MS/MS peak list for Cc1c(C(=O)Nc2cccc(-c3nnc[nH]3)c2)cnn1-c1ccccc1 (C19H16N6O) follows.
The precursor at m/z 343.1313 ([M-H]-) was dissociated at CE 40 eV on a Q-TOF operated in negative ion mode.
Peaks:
peak_mz   abundance annotation
-----------------------------
92.0517   30        C6H6N-
142.0409  3         C8H4N3-
157.0774  30        C10H9N2-
159.0678  28        C8H7N4-
185.0476  100       C9H5N4O-
Collision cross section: 179.5
